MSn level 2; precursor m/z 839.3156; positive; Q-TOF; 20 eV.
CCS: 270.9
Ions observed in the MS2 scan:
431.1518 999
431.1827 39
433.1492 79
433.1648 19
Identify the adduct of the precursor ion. [2M+Na]+
Molecular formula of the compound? C22H24N4O2S
What's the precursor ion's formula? C44H48N8NaO4S2+
Hydrogen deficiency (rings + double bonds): 13
